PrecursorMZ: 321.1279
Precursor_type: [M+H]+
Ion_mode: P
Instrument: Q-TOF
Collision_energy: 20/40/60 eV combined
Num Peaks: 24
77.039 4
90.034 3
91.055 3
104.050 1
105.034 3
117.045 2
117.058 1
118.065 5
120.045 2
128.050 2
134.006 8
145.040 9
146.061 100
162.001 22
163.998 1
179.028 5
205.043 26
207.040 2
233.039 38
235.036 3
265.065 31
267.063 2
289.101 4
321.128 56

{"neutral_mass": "320.1195", "precursor_ion": "C16H21N2O3S+", "fragments": "265.065 C12H13N2O3S+; 233.039 C11H9N2O2S+; 205.043 C10H9N2OS+; 162.001 C8H4NOS+; 145.040 C8H5N2O+", "neutral_losses": "C4H8 (butene) to 265.065", "diagnostic_ions": "77.039 = phenyl", "formula": "C16H20N2O3S", "rdbe": "8", "groups": "ester; methoxy; thioether; benzene ring; pyrimidine", "smiles": "COC(=O)C(C)Sc1nc2ccccc2c(=O)n1CC(C)C"}
